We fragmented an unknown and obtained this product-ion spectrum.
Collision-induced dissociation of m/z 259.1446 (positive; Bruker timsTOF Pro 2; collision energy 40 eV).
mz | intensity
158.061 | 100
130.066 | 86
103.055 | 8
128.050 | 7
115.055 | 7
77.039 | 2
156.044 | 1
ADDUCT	[M+H]+
FORMULA	C15H18N2O2
NAME	3-{[(oxan-3-yl)amino]methyl}quinolin-2-ol
SMILES	c1cccc2nc(O)c(CNC3CCCOC3)cc12
